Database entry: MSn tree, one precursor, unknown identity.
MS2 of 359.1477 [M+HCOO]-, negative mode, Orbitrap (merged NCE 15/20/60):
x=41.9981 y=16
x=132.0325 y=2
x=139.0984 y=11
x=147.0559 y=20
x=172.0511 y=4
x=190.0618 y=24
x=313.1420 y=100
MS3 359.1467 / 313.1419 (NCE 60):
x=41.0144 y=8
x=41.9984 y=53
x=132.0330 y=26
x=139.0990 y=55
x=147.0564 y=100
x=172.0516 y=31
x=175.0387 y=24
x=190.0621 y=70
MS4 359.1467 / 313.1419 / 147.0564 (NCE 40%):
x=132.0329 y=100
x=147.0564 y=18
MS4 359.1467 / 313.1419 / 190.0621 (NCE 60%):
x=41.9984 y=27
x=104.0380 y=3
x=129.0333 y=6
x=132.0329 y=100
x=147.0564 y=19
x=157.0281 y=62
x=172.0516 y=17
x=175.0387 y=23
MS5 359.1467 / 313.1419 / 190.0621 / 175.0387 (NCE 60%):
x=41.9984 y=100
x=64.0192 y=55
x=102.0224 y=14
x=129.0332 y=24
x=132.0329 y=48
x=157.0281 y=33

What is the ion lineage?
C16H19N6O4-, minus CH2O2 gives C15H17N6O2-, minus C7H10N4O gives C8H7N2O-
C16H19N6O4-, minus CH2O2 gives C15H17N6O2-, minus C6H9N3 gives C9H8N3O2-, minus CH3 gives C8H5N3O2-
FORMULA: C15H18N6O2
SMILES: CC(C)c1n[nH]c(CNC(=O)c2ccc3[nH]c(=O)n(C)c3c2)n1
